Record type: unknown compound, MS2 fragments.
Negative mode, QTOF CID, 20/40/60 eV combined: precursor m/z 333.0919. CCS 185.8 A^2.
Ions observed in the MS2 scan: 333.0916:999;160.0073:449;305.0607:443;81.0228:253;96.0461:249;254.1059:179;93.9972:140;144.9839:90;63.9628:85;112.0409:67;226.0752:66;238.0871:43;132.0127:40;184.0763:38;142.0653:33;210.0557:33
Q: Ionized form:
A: [M-H]-
Q: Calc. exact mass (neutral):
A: 334.0987
Q: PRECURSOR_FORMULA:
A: C16H17N2O4S-
Q: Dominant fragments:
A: 305.0607 C14H13N2O4S-, 160.0073 C5H6NO3S-, 96.0461 C5H6NO-, 93.9972 CH4NO2S-, 81.0228 C4H3NO-
Q: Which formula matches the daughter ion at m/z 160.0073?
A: C5H6NO3S-
Q: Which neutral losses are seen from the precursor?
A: C2H4 (ethylene) to 305.0607
Q: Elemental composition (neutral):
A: C16H18N2O4S
Q: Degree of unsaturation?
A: 9
Q: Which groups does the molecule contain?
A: amide, sulfonamide, benzene ring, furan
Q: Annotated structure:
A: CNS(=O)(=O)c1ccc(C(=O)NC2(c3ccccc3)CCC2)o1
